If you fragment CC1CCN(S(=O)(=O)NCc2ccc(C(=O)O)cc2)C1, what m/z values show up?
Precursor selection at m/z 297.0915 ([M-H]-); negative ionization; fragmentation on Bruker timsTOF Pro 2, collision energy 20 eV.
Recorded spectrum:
* 148.0429 5
* 163.0548 83
* 212.0023 2
* 253.1017 58
* 297.0912 100
